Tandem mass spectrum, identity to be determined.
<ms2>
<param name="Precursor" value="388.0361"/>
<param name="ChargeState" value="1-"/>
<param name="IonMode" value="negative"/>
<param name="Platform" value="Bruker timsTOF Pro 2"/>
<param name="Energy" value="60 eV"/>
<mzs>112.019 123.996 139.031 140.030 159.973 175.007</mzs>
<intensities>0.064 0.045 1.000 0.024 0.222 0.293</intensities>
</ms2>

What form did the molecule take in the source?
[M-H]-
Anyone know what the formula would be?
C17H13Cl2N5O2
Proposed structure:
c1cn(-c2ccc(Cl)cc2Cl)nc1C(=O)Nc1cccc(C(=O)NC)n1
